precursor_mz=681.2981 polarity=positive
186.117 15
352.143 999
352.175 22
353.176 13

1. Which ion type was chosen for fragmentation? [2M+Na]+
2. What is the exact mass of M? 329.1540
3. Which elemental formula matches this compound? C18H20FN3O2
4. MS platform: Bruker timsTOF Pro 2
5. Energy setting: 60 eV
6. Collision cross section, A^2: 253.7
